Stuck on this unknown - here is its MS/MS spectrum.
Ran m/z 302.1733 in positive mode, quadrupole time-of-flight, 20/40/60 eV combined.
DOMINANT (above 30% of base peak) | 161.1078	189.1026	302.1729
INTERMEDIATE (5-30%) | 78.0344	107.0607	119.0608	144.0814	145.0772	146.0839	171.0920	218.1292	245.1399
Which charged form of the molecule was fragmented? [M+H]+. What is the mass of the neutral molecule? 301.1651. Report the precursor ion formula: C14H20N7O+. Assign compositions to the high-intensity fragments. 189.1026 C11H13N2O+; 171.0920 C11H11N2+; 161.1078 C10H13N2+. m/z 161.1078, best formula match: C10H13N2+. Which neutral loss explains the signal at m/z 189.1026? C3H7N5. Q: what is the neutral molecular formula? C14H19N7O. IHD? 9. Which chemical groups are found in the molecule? amide; aniline nitrogen; pyridine; pyrrolidine. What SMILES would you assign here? CC1CN(c2ccccn2)CC1C(=O)NCc1nnnn1C.
